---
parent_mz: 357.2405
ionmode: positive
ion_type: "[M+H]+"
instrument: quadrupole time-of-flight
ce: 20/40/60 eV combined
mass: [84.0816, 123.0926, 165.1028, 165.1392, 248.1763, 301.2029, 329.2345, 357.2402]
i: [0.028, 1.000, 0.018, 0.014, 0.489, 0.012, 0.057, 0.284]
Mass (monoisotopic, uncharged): 356.2325
Formulas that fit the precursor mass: C11H30ClFN10 (+1.3 ppm), C18H32F4O2 (-1.7 ppm), C19H28N6O (+2.1 ppm), C19H33FN2OS (+9.7 ppm); 26 CHNOPSFCl formulas within 10 ppm
What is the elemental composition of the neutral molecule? C19H28N6O
Fragment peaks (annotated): 248.1763 C14H22N3O+; 123.0926 C7H11N2+
Can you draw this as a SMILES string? Cc1nn(C)c(C)c1CCC(=O)N1CCCC1Cn1cc(C2CC2)nn1
